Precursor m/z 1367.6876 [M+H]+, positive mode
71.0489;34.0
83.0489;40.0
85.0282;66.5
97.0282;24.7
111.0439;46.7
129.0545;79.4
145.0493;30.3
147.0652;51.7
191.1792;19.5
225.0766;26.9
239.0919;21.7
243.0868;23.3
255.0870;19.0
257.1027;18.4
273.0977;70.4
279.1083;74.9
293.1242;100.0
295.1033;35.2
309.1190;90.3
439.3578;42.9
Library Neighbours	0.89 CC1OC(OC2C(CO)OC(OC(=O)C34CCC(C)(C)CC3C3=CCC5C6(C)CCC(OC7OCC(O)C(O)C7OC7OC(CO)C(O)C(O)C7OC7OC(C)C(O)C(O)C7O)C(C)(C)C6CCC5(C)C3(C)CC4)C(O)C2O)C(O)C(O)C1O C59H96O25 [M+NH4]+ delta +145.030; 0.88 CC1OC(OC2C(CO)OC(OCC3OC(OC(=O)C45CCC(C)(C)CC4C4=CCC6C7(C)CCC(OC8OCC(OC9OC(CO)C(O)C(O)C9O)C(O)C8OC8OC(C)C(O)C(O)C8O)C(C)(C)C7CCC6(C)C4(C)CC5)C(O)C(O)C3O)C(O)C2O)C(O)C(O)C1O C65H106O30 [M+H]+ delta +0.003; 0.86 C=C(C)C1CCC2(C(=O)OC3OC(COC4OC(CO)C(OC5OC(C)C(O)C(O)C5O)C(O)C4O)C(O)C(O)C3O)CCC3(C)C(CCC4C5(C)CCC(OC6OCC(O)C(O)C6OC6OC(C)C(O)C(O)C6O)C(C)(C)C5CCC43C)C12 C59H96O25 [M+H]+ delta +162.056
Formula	C65H106O30
Fragments	309.1190 C12H21O9+; 293.1242 C12H21O8+; 129.0545 C6H9O3+
Class	Lipids and lipid-like molecules / Prenol lipids
Name	Raddeanoside R8
Smiles	CC1OC(OC2C(CO)OC(OCC3OC(OC(=O)C45CCC(C)(C)CC4C4=CCC6C7(C)CCC(OC8OCC(O)C(O)C8OC8OC(CO)C(O)C(O)C8OC8OC(C)C(O)C(O)C8O)C(C)(C)C7CCC6(C)C4(C)CC5)C(O)C(O)C3O)C(O)C2O)C(O)C(O)C1O
Instrument	Orbitrap ID-X, MSn scans merged into one pseudo-MS2
Collision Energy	merged NCE 15/20/40/60
